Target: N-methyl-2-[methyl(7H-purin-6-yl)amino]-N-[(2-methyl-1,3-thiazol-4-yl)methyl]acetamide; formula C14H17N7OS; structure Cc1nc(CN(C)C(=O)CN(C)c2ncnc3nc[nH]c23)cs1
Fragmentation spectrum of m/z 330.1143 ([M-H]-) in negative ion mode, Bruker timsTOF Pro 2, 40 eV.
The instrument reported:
Product m/z	117.021	118.029	119.038	133.052	145.039	160.063	173.034	188.058
relative abundance	8	38	4	3	19	100	50	13
